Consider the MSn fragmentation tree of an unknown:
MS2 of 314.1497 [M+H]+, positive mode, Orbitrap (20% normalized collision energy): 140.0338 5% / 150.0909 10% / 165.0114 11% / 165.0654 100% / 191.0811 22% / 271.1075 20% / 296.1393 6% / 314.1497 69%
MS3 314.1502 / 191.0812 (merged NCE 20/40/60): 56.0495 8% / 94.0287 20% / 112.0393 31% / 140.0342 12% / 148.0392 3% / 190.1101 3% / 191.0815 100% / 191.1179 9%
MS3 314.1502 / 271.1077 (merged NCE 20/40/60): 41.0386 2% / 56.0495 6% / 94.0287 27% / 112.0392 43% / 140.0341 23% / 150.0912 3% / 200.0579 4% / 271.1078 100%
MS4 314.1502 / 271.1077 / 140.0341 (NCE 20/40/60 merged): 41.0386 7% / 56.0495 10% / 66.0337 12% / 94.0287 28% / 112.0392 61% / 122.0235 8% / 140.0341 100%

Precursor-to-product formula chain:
C17H20N3O3+, minus C7H9NO gives C10H11N2O2+
C17H20N3O3+, minus C2H5N gives C15H15N2O3+
- Chemical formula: C17H19N3O3
- Write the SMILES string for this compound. COc1cccc(N2CCN(C(=O)c3cccc(=O)[nH]3)CC2)c1
